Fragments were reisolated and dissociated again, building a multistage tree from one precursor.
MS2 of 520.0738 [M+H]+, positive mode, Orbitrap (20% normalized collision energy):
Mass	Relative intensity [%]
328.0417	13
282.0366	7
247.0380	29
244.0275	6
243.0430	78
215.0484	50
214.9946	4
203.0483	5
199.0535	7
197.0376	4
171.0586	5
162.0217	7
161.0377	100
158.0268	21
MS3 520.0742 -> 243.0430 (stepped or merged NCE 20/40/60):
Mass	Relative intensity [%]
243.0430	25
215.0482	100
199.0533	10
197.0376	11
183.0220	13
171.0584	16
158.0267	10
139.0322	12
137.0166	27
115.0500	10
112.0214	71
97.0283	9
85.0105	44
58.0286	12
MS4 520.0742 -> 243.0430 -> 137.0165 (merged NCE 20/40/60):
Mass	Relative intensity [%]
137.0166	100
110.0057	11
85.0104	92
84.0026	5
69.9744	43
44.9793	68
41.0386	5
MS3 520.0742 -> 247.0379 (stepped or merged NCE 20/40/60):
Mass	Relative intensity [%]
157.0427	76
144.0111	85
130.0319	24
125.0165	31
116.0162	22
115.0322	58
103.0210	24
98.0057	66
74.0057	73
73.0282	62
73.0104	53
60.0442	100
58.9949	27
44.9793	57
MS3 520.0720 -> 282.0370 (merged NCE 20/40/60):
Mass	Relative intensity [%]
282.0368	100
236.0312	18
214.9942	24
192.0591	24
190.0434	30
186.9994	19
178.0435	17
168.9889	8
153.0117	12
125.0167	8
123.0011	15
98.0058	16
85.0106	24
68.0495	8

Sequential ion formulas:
C16H22N7O7S3+ -(C7H11N5O3S2)-> C9H11N2O4S+ -(C3H6O4)-> C6H5N2S+
C16H22N7O7S3+ -(C8H11N5O2S2)-> C8H11N2O5S+
{"formula": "C16H21N7O7S3", "smiles": "COC1(NC(=O)CSCC(N)C(=O)O)C(=O)N2C(C(=O)O)=C(CSc3nnnn3C)CSC21", "name": "Cefminox"}
